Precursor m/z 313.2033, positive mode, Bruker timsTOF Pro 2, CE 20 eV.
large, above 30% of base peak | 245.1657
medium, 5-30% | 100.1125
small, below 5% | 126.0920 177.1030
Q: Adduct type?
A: [M+H]+
Q: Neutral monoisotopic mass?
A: 312.1950
Q: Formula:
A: C18H24N4O
Q: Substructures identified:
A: urea; benzene ring; pyrazole
Q: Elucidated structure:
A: CN(CC1CCC1)C(=O)NCc1ccc(Cn2cccn2)cc1
